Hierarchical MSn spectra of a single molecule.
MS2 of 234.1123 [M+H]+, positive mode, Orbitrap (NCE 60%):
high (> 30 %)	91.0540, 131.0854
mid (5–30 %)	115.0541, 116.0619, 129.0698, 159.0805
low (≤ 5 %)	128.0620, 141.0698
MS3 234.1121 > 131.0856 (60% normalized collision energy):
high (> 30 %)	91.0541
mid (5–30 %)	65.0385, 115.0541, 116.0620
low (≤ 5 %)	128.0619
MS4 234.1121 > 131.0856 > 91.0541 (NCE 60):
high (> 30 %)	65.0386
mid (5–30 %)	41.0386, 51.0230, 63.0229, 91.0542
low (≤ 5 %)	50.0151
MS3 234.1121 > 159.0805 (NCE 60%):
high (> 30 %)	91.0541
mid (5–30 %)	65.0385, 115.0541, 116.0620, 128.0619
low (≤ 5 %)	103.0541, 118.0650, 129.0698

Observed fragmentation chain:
C13H16NO3+ -(C3H5NO3)-> C10H11+ -(C3H4)-> C7H7+
C13H16NO3+ -(C2H5NO2)-> C11H11O+
formula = C13H15NO3
smiles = c1(CC2(C(=O)O)CCN(C)C2=O)ccccc1
